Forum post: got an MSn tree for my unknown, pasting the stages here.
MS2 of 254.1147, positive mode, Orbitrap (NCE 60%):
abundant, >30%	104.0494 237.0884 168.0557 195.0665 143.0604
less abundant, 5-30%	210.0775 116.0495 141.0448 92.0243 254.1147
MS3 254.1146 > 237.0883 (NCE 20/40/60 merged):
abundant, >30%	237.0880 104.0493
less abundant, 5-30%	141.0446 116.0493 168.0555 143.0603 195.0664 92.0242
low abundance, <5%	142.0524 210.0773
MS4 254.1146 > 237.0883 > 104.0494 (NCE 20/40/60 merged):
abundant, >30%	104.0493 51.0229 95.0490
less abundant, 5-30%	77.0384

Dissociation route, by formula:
C12H12N7+ -(H3N)-> C12H9N6+
{"adduct": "[M+H]+", "formula": "C12H11N7", "smiles": "Nc1nc(N)c2nc(-c3ccccc3)c(N)nc2n1", "name": "triamterene"}
